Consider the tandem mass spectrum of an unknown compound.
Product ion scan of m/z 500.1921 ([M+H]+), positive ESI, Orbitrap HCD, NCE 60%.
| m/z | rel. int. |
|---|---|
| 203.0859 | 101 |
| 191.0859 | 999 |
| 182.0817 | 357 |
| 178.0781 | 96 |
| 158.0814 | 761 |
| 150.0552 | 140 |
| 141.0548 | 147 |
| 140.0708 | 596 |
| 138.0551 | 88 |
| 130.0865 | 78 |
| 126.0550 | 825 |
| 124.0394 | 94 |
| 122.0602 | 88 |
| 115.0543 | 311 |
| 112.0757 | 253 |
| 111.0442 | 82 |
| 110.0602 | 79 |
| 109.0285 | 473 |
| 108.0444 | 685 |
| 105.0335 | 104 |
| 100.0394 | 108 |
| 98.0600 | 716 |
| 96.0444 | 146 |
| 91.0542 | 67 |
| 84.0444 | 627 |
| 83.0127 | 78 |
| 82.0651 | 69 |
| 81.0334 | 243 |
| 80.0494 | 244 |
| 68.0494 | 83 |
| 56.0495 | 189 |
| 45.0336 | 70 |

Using [M+H]+, the arithmetic 500.1921 - 1.0073 gives 499.1848 Da for M.
Within 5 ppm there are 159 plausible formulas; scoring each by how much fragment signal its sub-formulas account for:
C22H26ClN9O3 +0.2 ppm, 100%
C27H33NO4S2 -0.6 ppm, 100%
C21H26N9O4P +0.6 ppm, 100%
C22H25F4N5O4 +1.1 ppm, 100%
C26H29NO9 +1.2 ppm, 100%
Tie-break: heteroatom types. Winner C26H29NO9 (+1.2 ppm, RDBE 13); runner-up C22H26ClN9O3 needs more element kinds.
Fragment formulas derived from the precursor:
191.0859 C15H11+, loss of C11H19NO9
158.0814 C7H12NO3+, loss of C19H18O6
140.0708 C7H10NO2+, loss of C19H20O7
126.0550 C6H8NO2+, loss of C20H22O7
108.0444 C6H6NO+, loss of C20H24O8
98.0600 C5H8NO+, loss of C21H22O8
84.0444 C4H6NO+, loss of C22H24O8
Conclusion: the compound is c1(C2=C(C(O)c3ccccc3)C(=O)OC2OC2OC(COC)C(O)C(O)C2NC(C)=O)ccccc1, formula C26H29NO9.
